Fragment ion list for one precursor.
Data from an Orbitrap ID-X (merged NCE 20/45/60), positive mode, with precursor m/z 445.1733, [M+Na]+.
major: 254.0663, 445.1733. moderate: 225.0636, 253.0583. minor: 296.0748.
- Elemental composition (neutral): C24H26N2O5
- Annotated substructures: amide, methoxy, benzene ring, furan
- Predicted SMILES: COc1ccc(NC(=O)c2ccco2)cc1NC(=O)COc1cc(C)ccc1C(C)C
